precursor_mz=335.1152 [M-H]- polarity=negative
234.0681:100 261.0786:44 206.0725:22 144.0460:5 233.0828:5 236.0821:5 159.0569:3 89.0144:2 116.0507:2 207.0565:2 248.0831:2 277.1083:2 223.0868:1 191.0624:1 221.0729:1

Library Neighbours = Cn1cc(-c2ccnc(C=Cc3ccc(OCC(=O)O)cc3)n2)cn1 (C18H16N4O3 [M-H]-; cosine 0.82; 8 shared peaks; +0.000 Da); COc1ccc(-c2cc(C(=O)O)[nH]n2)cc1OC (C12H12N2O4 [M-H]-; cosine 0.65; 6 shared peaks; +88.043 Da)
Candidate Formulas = C9H18FN8O3P (+0.4 ppm), C18H16N4O3 (+0.7 ppm), C15H23ClF2N2S (-4.1 ppm), C13H16F4N4O2 (+4.6 ppm); 68 CHNOPSFCl formulas within 10 ppm
Formula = C18H16N4O3
Smiles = Cn1cc(-c2ccnc(C=Cc3cccc(OCC(=O)O)c3)n2)cn1
Name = 2-(3-{2-[4-(1-methyl-1H-pyrazol-4-yl)pyrimidin-2-yl]ethenyl}phenoxy)acetic acid
Instrument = Bruker timsTOF Pro 2
Collision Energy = 60 eV
Ccs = 186.9
